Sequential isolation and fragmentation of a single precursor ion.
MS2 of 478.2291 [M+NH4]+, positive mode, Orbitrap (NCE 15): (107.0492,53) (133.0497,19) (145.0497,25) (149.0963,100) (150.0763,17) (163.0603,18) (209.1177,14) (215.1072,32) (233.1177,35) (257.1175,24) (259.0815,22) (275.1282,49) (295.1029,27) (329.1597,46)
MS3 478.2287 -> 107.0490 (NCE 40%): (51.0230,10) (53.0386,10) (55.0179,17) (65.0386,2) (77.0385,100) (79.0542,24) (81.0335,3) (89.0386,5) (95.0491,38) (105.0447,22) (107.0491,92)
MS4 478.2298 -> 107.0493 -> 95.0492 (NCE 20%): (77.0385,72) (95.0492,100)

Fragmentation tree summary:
C21H36NO11+ -(C14H29NO10)-> C7H7O+ -(C)-> C6H7O+
Neutral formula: C21H32O11
What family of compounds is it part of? Lipids and lipid-like molecules > Fatty Acyls > Fatty acyl glycosides
Canonical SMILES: CC(CCc1ccc(O)cc1)OC1OC(COC2OC(CO)C(O)C2O)C(O)C(O)C1O
So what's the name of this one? 6''-Arabinosylrhododendrin
